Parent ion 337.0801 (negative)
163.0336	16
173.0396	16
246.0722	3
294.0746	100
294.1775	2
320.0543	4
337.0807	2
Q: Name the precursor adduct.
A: [M-H]-
Q: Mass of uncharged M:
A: 338.0871
Q: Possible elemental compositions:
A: C12H12F2N8S (0.0 ppm), C14H18N4O2S2 (+0.8 ppm), C19H15FN2OS (-4.5 ppm), C24H12F2 (-9.9 ppm), C18H20ClFOS (-10.0 ppm); 104 CHNOPSFCl formulas within 10 ppm
Q: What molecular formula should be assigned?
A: C14H18N4O2S2
Q: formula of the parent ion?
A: C14H17N4O2S2-
Q: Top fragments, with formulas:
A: 320.0543 C14H14N3O2S2-, 294.0746 C13H16N3OS2-, 246.0722 C12H12N3OS-, 163.0336 C8H7N2S-
Q: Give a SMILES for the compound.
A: CSCCC(NC(N)=O)C(=O)Nc1nc2c(C)cccc2s1
Q: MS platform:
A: Bruker timsTOF Pro 2
Q: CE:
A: 20 eV
Q: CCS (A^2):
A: 182.9
